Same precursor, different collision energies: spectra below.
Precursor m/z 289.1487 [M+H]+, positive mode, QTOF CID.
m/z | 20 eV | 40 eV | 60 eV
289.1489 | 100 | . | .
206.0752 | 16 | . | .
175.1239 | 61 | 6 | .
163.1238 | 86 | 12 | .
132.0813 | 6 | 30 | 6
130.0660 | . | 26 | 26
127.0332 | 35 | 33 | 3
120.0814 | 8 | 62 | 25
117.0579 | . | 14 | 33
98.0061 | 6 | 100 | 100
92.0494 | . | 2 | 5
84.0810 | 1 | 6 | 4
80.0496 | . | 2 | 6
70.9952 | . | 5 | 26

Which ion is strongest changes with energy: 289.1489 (C15H21N4S+) at the low end, 98.0061 (C4H4NS+) at the high end.
fragments	175.1239 C11H15N2+, 163.1238 C10H15N2+, 132.0813 C9H10N+, 130.0660 C9H8N+, 127.0332 C5H7N2S+, 120.0814 C8H10N+, 117.0579 C8H7N+, 98.0061 C4H4NS+
formula	C15H20N4S
smiles	CN1CCC(CNCc2cscn2)C1c1cccnc1
